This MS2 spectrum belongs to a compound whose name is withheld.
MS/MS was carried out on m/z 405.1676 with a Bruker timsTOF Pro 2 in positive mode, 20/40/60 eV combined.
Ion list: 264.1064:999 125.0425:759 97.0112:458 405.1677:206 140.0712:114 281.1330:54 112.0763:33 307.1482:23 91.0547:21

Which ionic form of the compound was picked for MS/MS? [M+H]+. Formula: C21H28N2O2S2. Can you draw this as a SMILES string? c1ccsc1CC(C)NC(=O)C1CCCC1C(=O)NC(C)Cc1cccs1. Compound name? N1,N2-bis[1-(thiophen-2-yl)propan-2-yl]cyclopentane-1,2-dicarboxamide.
